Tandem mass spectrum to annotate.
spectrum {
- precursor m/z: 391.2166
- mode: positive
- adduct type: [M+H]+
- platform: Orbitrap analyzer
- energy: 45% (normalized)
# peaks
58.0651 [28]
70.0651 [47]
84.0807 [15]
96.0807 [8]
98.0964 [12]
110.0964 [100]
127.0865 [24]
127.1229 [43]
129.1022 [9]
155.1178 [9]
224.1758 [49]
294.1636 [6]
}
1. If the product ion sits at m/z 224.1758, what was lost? C8H9NOS
2. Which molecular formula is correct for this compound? C20H30N4O2S
3. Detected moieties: amide, secondary amine, tertiary amine, piperidine, pyrrolidine, thiophene
4. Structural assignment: C1C(CNC(=O)C2CCCN2)CCCN1CC(=O)N1CCc2sccc2C1
